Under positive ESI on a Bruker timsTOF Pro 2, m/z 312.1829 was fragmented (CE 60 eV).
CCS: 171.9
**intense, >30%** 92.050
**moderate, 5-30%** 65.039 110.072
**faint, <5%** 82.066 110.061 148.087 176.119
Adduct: [M+H]+
Neutral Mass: 311.1746
Precursor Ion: C17H22N5O+
Fragments: 110.072 C5H8N3+, 92.050 C6H6N+, 65.039 C5H5+
Formula: C17H21N5O
Rdbe: 10
Groups: amide; pyridine; piperidine
Smiles: Cc1cccc(C(=O)N2CCC(c3nnc4n3CCC4)CC2)n1
Name: 2-methyl-6-(4-{5H,6H,7H-pyrrolo[2,1-c][1,2,4]triazol-3-yl}piperidine-1-carbonyl)pyridine
